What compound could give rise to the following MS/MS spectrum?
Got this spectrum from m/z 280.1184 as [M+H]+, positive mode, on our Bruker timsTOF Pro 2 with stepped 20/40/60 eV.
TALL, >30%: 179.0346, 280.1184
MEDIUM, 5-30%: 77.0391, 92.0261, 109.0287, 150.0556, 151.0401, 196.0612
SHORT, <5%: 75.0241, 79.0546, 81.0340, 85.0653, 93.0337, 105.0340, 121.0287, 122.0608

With [M+H]+ as the ion type, we get M = 280.1184 - 1.0073 = 279.1111.
17 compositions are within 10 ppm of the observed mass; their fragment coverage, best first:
C14H17NO5 +1.6 ppm, 99%
C12H19F2NO2S +2.4 ppm, 91%
C8H18N5O4P +5.3 ppm, 84%
Fragment-based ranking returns C14H17NO5; error = +1.6 ppm, RDBE = 7.
Main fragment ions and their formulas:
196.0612 C9H10NO4+, loss of C5H8O
179.0346 C9H7O4+, loss of C5H11NO
151.0401 C8H7O3+, loss of C6H11NO2
150.0556 C8H8NO2+, loss of C6H10O3
77.0391 C6H5+, loss of C8H13NO5; phenyl
Fragment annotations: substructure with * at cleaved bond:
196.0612 *NC(=O)c1cccc(OCC(=O)O)c1
179.0346 *C(=O)c1cccc(OCC(=O)O)c1
151.0401 *c1cccc(OCC(=O)O)c1
150.0556 *COc1cccc(C(=O)N*)c1
Answer: C14H17NO5, C(=O)(NC1(C)CCOC1)c1cccc(OCC(=O)O)c1
